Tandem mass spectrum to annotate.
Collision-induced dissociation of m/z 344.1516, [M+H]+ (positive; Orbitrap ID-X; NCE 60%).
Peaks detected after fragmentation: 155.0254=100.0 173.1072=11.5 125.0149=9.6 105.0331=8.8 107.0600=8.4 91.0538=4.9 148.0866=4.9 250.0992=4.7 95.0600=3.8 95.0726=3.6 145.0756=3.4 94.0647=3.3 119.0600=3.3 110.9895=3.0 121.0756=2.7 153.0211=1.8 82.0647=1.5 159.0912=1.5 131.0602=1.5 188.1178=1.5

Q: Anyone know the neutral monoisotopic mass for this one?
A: 343.1451
Q: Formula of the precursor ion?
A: C19H23ClN3O+
Q: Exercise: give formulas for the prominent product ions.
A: 173.1072 C11H13N2+; 155.0254 C8H8ClO+; 125.0149 C7H6Cl+
Q: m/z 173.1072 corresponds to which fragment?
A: C11H13N2+
Q: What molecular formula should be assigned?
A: C19H22ClN3O
Q: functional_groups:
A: methoxy; tertiary amine; benzene ring; pyridine; pyrrolidine; aryl chloride
Q: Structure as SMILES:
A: COc1cccc(CN2CCC3CN(c4ccccn4)CC32)c1Cl
